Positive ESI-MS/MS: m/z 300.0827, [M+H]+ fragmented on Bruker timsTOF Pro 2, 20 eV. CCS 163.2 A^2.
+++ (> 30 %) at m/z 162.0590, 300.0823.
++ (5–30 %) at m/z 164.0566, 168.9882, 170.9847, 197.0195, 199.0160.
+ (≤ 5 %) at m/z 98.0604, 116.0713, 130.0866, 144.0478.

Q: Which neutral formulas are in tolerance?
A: C7H18ClN7S2 (+0.2 ppm), C14H18ClNO2S (+2.5 ppm), C10H22NO3PS2 (-8.2 ppm), C11H13F4NO4 (-8.9 ppm); 50 CHNOPSFCl formulas within 10 ppm
Q: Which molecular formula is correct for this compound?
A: C14H18ClNO2S
Q: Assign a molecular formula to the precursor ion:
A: C14H19ClNO2S+
Q: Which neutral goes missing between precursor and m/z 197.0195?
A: C4H9NO2
Q: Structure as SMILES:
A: O=C(O)CCCN1CCSCC1c1ccc(Cl)cc1
